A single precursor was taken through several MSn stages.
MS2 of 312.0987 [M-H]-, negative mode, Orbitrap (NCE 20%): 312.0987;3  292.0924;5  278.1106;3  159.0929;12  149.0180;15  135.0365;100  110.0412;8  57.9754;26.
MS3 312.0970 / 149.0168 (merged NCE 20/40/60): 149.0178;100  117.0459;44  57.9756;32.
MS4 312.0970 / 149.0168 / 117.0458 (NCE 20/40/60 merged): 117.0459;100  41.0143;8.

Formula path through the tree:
C17H15FN3S-, minus C10H10FN gives C7H5N2S-, minus S gives C7H5N2-
1. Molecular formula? C17H16FN3S
2. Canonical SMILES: Fc1ccccc1NC(=S)NCCc1c[nH]c2ccccc12
